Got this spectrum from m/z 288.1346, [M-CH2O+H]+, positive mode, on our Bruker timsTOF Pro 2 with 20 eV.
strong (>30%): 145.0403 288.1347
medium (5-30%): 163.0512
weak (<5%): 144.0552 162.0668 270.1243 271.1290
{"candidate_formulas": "C16H19N3O4 (+1.0 ppm), C12H23F3NO3P (+3.5 ppm), C11H25F2N3OS2 (-8.9 ppm); 41 CHNOPSFCl formulas within 10 ppm", "formula": "C16H19N3O4", "fragments": "270.1243 C15H16N3O2+, 163.0512 C8H7N2O2+, 162.0668 C8H8N3O+, 145.0403 C8H5N2O+", "smiles": "Cn1cc(C(=O)NC2CCC(C(=O)O)CC2)c(-c2ccco2)n1"}
